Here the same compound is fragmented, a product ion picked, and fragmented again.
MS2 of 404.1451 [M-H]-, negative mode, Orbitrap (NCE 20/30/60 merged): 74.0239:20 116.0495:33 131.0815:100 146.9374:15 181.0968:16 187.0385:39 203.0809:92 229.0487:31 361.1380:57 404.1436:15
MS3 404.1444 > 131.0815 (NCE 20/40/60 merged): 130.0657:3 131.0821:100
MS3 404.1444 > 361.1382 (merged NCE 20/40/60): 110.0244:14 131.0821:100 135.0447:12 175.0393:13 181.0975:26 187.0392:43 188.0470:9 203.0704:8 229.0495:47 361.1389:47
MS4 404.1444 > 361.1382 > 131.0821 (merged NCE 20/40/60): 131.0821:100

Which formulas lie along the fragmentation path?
C19H22N3O7- -(CHNO)-> C18H21N2O6- -(C13H10O4)-> C5H11N2O2-
Formula	C19H23N3O7
Class	Organic acids and derivatives / Carboxylic acids and derivatives
Name	EiM07-28460
Smiles	Cc1c(CCC(=O)NC(CCCNC(N)=O)C(=O)O)c(=O)oc2cc(O)ccc12
